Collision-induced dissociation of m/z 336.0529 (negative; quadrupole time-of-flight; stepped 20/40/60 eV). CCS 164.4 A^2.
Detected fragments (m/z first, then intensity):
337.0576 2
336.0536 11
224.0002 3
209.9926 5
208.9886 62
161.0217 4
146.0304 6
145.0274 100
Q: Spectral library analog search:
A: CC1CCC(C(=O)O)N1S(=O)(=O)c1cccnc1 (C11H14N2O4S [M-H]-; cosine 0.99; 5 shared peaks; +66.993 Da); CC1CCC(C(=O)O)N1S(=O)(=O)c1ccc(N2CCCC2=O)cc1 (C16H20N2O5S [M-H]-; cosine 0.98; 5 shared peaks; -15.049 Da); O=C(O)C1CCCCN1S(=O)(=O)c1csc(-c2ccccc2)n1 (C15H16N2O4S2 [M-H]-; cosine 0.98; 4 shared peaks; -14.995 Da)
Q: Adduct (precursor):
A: [M-H]-
Q: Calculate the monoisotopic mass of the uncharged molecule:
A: 337.0596
Q: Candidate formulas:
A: C9H18Cl2FN3O5 (-1.7 ppm), C13H14F3NO4S (+1.8 ppm), C18H12ClN3O2 (-4.8 ppm), C9H14ClFN7O2P (-5.2 ppm); 94 CHNOPSFCl formulas within 10 ppm
Q: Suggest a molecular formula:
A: C13H14F3NO4S
Q: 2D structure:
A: CC1(C(=O)O)CCCN1S(=O)(=O)c1ccccc1C(F)(F)F
